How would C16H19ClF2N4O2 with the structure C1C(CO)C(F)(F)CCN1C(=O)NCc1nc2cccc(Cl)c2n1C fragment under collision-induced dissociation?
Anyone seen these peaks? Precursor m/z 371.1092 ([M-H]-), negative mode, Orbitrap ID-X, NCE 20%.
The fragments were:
  162.0588 100.0
  220.0275 50.4 [C10H7ClN3O-]
  301.0860 5.3 [C15H14ClN4O-]
  333.0914 6.5 [C16H15ClFN4O-]
  351.1023 35.5 [C16H17ClFN4O2-]
  371.1087 52.1 [C16H18ClF2N4O2-]
